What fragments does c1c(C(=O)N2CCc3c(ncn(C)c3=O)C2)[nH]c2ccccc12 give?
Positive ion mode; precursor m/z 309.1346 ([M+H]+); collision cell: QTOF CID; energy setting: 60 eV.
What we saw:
Tall, over 30% at m/z 65.039 / 80.050 / 89.039 / 92.050 / 116.050 [C8H6N+].
Medium, 5 to 30% at m/z 107.061 [C6H7N2+] / 108.045 [C6H6NO+] / 109.041 [C5H5N2O+] / 137.071 [C7H9N2O+] / 144.044 [C9H6NO+] / 149.071 [C8H9N2O+].
Short, up to 5% at m/z 93.046 [C5H5N2+] / 94.066 / 96.044 / 121.077 [C7H9N2+] / 133.040 [C7H5N2O+].
Collision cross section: 176.3
